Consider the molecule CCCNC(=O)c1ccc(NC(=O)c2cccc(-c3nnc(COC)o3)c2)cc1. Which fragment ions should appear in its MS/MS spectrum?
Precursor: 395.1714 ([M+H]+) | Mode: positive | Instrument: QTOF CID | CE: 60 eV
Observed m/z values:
217.0611 100
190.0872 19
189.0663 86
162.0921 5
146.0235 6
132.0573 6
131.0494 6
130.0298 6
121.0290 34
120.0450 7
118.0295 99
104.0260 8
103.0548 12
93.0341 14
90.0343 89
77.0388 7
CCS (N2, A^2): 197.1
